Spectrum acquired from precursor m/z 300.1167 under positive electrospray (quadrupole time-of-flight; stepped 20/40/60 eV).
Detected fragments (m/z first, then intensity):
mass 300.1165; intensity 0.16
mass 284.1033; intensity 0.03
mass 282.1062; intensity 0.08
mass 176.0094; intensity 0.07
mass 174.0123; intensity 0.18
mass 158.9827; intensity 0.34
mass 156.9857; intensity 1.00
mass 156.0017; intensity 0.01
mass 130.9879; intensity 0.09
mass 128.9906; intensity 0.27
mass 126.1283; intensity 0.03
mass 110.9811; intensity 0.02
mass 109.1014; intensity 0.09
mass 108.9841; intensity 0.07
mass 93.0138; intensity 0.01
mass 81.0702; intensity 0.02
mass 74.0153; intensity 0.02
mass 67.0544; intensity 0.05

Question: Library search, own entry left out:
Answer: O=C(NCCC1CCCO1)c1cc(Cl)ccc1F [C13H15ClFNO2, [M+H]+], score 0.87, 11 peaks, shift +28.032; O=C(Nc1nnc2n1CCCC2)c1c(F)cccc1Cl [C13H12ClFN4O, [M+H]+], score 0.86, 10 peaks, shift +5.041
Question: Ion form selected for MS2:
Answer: [M+H]+
Question: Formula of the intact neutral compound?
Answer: C15H19ClFNO2
Question: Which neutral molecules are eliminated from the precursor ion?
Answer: H2O (water) to 282.1062
Question: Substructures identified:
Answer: amide, alcohol, benzene ring, aryl fluoride, aryl chloride
Question: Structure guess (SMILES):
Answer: C(CO)(CC1CCCC1)NC(=O)c1c(F)cccc1Cl
